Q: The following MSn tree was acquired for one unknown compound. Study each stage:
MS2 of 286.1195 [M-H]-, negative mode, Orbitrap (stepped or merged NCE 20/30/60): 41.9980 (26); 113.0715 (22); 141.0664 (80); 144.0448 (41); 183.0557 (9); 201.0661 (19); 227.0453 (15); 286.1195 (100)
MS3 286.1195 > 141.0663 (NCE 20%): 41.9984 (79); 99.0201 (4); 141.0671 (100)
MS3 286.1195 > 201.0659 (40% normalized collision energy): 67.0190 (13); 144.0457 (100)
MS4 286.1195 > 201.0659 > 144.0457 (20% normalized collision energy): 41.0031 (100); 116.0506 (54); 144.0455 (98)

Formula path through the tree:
C15H16N3O3- -(C9H7NO)-> C6H9N2O2-
C15H16N3O3- -(C4H7NO)-> C11H9N2O2- -(C2H3NO)-> C9H6NO-
FORMULA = C15H17N3O3
SMILES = CC(C)NC(=O)CNC(=O)c1ccnc(-c2ccco2)c1
